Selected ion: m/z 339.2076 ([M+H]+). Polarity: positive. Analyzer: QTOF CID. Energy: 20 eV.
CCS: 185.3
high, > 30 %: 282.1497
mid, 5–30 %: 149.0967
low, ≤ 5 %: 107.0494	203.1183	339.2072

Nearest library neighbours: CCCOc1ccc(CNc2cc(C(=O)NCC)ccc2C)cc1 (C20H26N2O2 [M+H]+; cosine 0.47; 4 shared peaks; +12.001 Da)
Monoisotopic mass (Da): 338.1994
Possible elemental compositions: C21H26N2O2 (+2.6 ppm), C17H32ClFO3 (-6.1 ppm), C18H30N2O2S (-7.3 ppm), C19H25F3N2 (+9.9 ppm); 30 CHNOPSFCl formulas within 10 ppm
Determine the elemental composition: C21H26N2O2
MS2 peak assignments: 282.1497 C18H20NO2+, 203.1183 C12H15N2O+, 149.0967 C10H13O+
Key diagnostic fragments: 107.0494 = hydroxybenzyl
Structure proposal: CCCOc1ccc(CNc2cc(C(=O)NC3CC3)ccc2C)cc1
